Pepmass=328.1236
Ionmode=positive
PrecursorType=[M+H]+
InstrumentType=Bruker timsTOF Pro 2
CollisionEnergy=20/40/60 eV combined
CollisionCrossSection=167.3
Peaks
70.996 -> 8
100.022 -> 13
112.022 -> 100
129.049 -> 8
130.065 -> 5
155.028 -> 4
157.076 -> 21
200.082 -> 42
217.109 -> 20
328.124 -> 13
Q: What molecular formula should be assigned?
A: C16H17N5OS
Q: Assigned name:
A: 3-[(2-methyl-1,3-thiazol-5-yl)methyl]-1-{[3-(1H-pyrazol-1-yl)phenyl]methyl}urea
Q: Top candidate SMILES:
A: Cc1ncc(CNC(=O)NCc2cccc(-n3cccn3)c2)s1
